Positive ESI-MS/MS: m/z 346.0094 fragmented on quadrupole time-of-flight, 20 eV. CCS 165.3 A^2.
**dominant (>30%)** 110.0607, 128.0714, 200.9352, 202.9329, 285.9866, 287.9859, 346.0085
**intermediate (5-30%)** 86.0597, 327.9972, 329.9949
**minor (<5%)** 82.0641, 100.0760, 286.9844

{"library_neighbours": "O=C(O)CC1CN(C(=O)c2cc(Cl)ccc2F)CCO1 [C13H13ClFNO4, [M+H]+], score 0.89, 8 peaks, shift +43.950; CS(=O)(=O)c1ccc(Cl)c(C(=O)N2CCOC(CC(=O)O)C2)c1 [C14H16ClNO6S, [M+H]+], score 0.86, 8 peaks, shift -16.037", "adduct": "[M+H]+", "formula": "C13H13BrFNO4", "neutral_losses": "C2H4O2 (acetic acid) to 285.9866", "diagnostic_ions": "100.0760 = methylene-morpholinium", "smiles": "O=C(O)CC1CN(C(=O)c2ccc(Br)c(F)c2)CCO1"}
